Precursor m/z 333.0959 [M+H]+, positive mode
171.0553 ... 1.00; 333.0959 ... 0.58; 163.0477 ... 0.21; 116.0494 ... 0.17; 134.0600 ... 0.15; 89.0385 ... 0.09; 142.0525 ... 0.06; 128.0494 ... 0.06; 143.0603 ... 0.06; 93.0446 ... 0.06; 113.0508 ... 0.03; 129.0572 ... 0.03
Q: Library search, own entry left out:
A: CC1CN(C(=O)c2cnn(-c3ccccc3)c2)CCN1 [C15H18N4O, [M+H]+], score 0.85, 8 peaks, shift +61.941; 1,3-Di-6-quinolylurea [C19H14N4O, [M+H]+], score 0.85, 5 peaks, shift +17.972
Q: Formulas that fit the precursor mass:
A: C16H11F3N4O (+0.4 ppm), C14H8N10O (+1.1 ppm), C11H23ClFN2O2PS (-1.3 ppm), C14H16N6S2 (+2.5 ppm), C13H13ClN8O (-4.4 ppm); 42 CHNOPSFCl formulas within 5 ppm
Q: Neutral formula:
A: C16H11F3N4O
Q: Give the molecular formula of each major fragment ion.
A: 171.0553 C10H7N2O+, 163.0477 C6H6F3N2+, 143.0603 C9H7N2+, 142.0525 C9H6N2+, 128.0494 C9H6N+, 93.0446 C5H5N2+
Q: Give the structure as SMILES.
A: c1(C)nc(C(=O)Nc2cccc3ncccc23)cc(C(F)(F)F)n1
Q: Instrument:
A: Orbitrap ID-X, MSn scans merged into one pseudo-MS2
Q: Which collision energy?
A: NCE 20/40/45/60 merged
